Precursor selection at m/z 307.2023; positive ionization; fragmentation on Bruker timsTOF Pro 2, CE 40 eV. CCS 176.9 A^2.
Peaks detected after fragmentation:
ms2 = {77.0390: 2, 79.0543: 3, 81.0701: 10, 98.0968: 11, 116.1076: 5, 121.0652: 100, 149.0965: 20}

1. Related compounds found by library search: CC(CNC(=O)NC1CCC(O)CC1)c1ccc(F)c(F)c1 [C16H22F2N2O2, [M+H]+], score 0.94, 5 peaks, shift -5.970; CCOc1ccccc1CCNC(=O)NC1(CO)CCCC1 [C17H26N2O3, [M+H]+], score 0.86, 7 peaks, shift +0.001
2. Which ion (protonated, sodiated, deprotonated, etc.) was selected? [M+H]+
3. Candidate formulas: C17H26N2O3 (+2.2 ppm), C17H26F4 (-6.7 ppm), C10H23FN8O2 (+7.3 ppm), C17H29ClF2 (+8.0 ppm); 14 CHNOPSFCl formulas within 10 ppm
4. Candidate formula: C17H26N2O3
5. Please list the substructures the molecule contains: alcohol, urea, benzene ring
6. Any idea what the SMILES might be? CCOc1ccc(CNC(=O)NCC2CCCC2O)cc1C
